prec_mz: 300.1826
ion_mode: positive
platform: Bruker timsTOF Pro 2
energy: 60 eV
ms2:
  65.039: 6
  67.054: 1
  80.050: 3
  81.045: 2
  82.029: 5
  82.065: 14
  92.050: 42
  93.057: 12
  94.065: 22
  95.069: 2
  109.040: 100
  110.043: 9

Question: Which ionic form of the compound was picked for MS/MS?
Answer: [M+H]+
Question: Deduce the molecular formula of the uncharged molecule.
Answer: C16H21N5O
Question: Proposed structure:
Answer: Cn1cc(C(=O)NC2CCN(Cc3cccnc3)CC2)cn1
